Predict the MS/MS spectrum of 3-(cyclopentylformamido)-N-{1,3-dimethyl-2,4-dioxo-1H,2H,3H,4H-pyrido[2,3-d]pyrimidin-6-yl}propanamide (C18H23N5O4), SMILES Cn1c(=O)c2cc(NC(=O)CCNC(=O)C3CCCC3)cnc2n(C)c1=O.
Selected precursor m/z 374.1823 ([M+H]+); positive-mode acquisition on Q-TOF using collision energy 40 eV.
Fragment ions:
high [>30%]: m/z 207.0887 [C9H11N4O2+] 97.0659 [C6H9O+] 168.1024 [C9H14NO2+] 98.0971 [C6H12N+]
mid [5-30%]: m/z 261.0989 [C12H13N4O3+] 69.0714 [C5H9+] 126.0925 [C7H12NO+] 249.0988 [C11H13N4O3+]
